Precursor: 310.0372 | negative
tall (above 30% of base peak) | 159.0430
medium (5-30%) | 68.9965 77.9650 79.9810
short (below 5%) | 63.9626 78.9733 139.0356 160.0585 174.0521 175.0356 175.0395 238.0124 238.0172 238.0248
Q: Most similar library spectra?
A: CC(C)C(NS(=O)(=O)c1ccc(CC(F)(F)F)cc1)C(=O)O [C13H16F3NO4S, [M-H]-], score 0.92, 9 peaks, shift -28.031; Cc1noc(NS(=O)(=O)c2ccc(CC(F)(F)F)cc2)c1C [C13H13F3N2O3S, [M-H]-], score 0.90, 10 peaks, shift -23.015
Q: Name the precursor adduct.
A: [M-H]-
Q: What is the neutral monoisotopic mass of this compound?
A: 311.0439
Q: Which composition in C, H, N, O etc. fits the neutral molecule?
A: C11H12F3NO4S
Q: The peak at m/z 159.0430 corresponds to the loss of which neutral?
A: C3H5NO4S
Q: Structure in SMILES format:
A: CC(NS(=O)(=O)c1ccc(CC(F)(F)F)cc1)C(=O)O
Q: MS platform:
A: Bruker timsTOF Pro 2
Q: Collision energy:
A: 60 eV
Q: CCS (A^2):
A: 165.2
